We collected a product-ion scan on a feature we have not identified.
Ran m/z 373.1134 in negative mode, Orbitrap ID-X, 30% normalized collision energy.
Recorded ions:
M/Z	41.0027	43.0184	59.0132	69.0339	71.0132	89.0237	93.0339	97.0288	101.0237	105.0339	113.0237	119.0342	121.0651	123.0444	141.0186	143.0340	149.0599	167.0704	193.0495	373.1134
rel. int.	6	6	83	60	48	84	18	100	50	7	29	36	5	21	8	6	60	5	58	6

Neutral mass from [M-H]-: 373.1134 + 1.0073 = 374.1207 Da.
Within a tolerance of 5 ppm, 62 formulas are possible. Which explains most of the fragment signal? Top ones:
C15H17F3N4O4 +1.3 ppm, 100%
C16H22O10 -1.7 ppm, 100%
C13H14N10O4 +1.9 ppm, 100%
Parsimony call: C16H22O10 (-1.7 ppm, RDBE 6) beats C13H14N10O4, which covers the fragments equally but needs more heteroatom kinds.
Sub-formulas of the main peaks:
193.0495 C10H9O4-, loss of a hexose (C6H12O6)
149.0599 C9H9O2-, loss of C7H12O8
101.0237 C4H5O3-, loss of C12H16O7
97.0288 C5H5O2-, loss of C11H16O8
89.0237 C3H5O3-, loss of C13H16O7
69.0339 C4H5O-, loss of C12H16O9
59.0132 C2H3O2-, loss of C14H18O8; acetate or sugar cross-ring ion
Biosynthetic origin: Terpenoids / Monoterpenoids / Secoiridoid monoterpenoids
Associated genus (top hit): Sinoadina
The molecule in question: Secologanic acid (C16H22O10), SMILES C=CC1C(OC2OC(CO)C(O)C(O)C2O)OC=C2C(=O)OC(O)CC21.
